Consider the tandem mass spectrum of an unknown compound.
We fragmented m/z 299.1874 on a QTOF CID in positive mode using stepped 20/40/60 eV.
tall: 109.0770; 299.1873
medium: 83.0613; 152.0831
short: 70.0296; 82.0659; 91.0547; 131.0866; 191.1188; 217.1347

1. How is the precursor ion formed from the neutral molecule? [M+H]+
2. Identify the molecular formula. C17H22N4O
3. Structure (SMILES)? CC(NC(=O)NC1CC(c2ccccc2)C1)c1cnn(C)c1
